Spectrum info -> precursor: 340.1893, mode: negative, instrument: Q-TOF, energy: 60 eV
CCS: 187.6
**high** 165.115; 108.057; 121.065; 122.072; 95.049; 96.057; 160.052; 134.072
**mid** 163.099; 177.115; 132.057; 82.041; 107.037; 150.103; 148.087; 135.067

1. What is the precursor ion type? [M-H]-
2. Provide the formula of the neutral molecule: C17H23N7O
3. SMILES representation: Cc1nc(C2CCCCN2Cc2cc(-c3cnn(C)c3C)no2)n[nH]1
